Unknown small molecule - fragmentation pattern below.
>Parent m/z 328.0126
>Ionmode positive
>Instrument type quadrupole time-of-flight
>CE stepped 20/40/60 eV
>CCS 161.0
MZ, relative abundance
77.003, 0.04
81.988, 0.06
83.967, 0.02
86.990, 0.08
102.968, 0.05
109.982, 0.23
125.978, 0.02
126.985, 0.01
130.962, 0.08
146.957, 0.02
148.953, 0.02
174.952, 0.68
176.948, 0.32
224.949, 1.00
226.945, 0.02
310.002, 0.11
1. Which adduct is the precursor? [M+H]+
2. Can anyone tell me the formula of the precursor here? C10H12F2NO5S2+
3. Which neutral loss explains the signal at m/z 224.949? C4H9NO2
4. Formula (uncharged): C10H11F2NO5S2
5. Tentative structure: O=C(O)CCCNC(=O)c1sccc1S(=O)(=O)C(F)F
